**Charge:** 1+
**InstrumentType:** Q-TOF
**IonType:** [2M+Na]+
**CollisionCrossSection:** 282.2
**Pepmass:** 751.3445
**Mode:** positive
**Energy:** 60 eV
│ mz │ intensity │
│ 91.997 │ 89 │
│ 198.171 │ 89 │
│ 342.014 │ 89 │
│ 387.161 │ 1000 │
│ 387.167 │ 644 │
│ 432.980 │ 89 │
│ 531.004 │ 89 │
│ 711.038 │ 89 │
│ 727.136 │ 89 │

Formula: C22H24N2O3. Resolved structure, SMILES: C1COC(CNC(=O)c2oc3ccccc3c2C)CN1Cc1ccccc1.
